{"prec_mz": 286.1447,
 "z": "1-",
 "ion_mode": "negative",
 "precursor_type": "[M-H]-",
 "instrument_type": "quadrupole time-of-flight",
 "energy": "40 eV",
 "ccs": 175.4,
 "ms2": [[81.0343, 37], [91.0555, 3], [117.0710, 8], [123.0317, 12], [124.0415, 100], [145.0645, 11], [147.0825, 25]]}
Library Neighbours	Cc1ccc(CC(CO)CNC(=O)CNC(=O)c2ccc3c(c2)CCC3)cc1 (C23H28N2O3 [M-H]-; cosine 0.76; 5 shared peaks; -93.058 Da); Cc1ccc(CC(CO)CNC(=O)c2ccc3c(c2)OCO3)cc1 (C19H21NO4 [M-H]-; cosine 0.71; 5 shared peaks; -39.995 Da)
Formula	C17H21NO3
Precursor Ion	C17H20NO3-
Fragments	147.0825 C10H11O-, 124.0415 C6H6NO2-, 81.0343 C5H5O-
Smiles	Cc1ccc(CC(CO)CNC(=O)c2ccoc2C)cc1
